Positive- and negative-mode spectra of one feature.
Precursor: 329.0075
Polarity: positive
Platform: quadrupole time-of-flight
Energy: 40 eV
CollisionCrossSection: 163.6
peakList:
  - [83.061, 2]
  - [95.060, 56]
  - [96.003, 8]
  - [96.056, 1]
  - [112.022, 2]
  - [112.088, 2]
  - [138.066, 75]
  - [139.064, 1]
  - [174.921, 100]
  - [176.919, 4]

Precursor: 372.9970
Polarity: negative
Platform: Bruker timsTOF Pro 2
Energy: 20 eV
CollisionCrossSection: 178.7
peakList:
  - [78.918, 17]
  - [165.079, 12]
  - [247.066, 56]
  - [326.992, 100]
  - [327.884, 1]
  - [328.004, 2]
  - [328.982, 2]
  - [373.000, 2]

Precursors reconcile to 328.0002 from 329.0075 as [M+H]+, 327.9988 from 372.9970 as [M+HCOO]-.
{"formula": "C11H13BrN4OS", "fragments": "from the [M+HCOO]- precursor, 326.992 C11H12BrN4OS-; 247.066 C11H11N4OS-; 165.079 C7H9N4O-; 78.918 Br-", "smiles": "n1ccc(CNC(=O)NCc2ccc(Br)s2)n1C"}
